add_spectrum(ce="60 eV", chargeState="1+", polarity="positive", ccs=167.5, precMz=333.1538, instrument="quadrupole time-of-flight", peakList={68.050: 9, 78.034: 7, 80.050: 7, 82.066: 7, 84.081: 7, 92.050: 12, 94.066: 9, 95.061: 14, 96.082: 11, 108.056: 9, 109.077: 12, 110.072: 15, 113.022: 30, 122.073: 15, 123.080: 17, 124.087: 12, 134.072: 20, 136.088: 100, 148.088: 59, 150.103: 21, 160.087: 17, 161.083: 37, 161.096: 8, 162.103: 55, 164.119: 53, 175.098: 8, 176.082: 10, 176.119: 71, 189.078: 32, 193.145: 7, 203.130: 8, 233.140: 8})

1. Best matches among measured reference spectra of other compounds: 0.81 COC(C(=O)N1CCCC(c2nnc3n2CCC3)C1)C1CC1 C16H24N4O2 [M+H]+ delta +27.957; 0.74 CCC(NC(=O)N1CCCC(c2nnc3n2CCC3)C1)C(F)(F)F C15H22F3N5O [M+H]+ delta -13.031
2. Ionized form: [M+H]+
3. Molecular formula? C14H19F3N4O2
4. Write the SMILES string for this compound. O=C(COCC(F)(F)F)N1CCCC(c2nnc3n2CCC3)C1
5. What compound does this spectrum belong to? 1-(3-{5H,6H,7H-pyrrolo[2,1-c][1,2,4]triazol-3-yl}piperidin-1-yl)-2-(2,2,2-trifluoroethoxy)ethan-1-one
